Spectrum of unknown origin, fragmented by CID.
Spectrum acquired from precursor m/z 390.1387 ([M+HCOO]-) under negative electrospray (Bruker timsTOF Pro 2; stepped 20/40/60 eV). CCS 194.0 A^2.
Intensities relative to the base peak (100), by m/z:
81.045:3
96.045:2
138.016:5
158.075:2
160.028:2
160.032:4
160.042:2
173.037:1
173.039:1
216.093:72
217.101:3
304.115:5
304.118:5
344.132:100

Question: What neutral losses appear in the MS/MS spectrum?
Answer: CH2O2 (formic acid from the adduct) to 344.132
Question: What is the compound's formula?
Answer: C17H17F2N5O
Question: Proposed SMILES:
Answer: Cn1cc(C(=O)NC2CCN(c3c(F)cc(C#N)cc3F)CC2)cn1
Question: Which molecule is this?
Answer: N-[1-(4-cyano-2,6-difluorophenyl)piperidin-4-yl]-1-methyl-1H-pyrazole-4-carboxamide
